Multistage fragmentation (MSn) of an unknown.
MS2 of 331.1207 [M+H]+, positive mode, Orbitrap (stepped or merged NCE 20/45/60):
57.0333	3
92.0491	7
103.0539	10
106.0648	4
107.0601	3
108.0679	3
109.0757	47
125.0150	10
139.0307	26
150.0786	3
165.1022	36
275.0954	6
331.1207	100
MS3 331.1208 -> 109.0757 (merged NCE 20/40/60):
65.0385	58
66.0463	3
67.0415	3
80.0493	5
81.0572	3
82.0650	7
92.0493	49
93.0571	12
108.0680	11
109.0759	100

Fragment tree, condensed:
C18H20ClN2O2+ -(C12H11ClO2)-> C6H9N2+
1. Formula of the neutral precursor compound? C18H19ClN2O2
2. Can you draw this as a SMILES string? CCC(=O)Nc1ccc(NC(=O)CCc2ccccc2Cl)cc1
